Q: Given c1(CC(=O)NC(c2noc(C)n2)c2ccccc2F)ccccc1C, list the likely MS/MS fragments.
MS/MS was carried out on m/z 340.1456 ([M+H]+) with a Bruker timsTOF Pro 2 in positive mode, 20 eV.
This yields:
{"peaks": {"105.070": 14,"124.056": 14,"149.051": 5,"166.078": 7,"191.062": 100,"208.089": 20,"340.145": 3}}
Ion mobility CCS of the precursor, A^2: 174.2
